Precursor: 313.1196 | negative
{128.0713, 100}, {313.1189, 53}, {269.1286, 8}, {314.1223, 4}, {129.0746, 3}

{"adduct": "[M-H]-", "neutral_mass": "314.1267", "candidate_formulas": "C17H18N2O4 (+0.7 ppm), C17H24ClFS (-0.8 ppm), C13H25F2O2PS (-3.9 ppm), C11H19N6O3P (+4.0 ppm), C11H20F2N2O6 (-6.6 ppm); 50 CHNOPSFCl formulas within 10 ppm", "formula": "C17H18N2O4", "smiles": "CC1(C(=O)O)CCN(C(=O)Cc2coc(-c3ccccc3)n2)C1", "instrument": "Bruker timsTOF Pro 2", "collision_energy": "20 eV", "ccs": "181.9"}
